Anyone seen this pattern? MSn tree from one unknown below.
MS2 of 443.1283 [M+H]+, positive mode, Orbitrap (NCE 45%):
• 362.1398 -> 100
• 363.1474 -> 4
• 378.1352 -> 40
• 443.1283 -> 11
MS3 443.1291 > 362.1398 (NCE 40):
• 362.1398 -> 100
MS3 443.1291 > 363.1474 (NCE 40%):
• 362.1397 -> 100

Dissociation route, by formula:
C23H19N6O2S+ -(H3NO2S)-> C23H16N5+
C23H19N6O2S+ -(H2NO2S)-> C23H17N5+
Formula: C23H18N6O2S
Class: Pyrimidines and pyrimidine derivatives
Name: CDK2 inhibitor 73
Smiles: NS(=O)(=O)c1ccc(Nc2nc(-c3cccc(-c4ccccc4)c3)c3[nH]cnc3n2)cc1
